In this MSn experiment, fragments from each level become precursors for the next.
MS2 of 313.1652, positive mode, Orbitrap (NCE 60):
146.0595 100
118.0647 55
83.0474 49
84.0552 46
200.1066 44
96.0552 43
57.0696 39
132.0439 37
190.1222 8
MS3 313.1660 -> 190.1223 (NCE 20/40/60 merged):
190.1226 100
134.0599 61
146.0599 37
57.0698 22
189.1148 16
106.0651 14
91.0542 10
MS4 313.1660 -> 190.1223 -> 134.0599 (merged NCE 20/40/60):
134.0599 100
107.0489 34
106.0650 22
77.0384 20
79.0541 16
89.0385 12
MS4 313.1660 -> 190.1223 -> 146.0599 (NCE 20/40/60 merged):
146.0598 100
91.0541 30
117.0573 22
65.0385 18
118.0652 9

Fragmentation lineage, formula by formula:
C17H21N4O2+ -(C5H5N3O)-> C12H16NO+ -(C4H8)-> C8H8NO+
C17H21N4O2+ -(C5H5N3O)-> C12H16NO+ -(C3H8)-> C9H8NO+
1. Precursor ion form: [M+H]+
2. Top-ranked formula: C17H20N4O2
3. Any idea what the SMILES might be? CC(C)Cn1ccc2c(OCC(=O)Nc3ccn[nH]3)cccc21
